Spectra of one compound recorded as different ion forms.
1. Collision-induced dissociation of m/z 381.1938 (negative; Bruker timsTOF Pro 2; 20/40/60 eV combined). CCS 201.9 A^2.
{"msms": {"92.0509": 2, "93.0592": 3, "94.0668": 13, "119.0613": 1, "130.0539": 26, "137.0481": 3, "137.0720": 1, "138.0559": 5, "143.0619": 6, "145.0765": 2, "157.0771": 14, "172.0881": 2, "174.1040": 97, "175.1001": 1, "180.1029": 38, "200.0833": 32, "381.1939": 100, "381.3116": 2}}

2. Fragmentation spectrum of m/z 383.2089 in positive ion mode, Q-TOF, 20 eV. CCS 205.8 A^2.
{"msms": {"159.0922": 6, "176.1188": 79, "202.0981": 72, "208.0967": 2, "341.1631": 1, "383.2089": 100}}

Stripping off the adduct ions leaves 382.2011 from 381.1938 as [M-H]-; 382.2016 from 383.2089 as [M+H]+.
FORMULA: C21H26N4O3
FRAGMENTS: from the [M-H]- precursor, 200.0833 C11H10N3O-, 180.1029 C10H14NO2-, 174.1040 C10H12N3-, 157.0771 C10H9N2-, 130.0539 C8H6N2-
SMILES: [nH]1c(C)c(C(=O)OC(C)C)c(C)c1C(=O)NCCCc1nc2ccccc2[nH]1
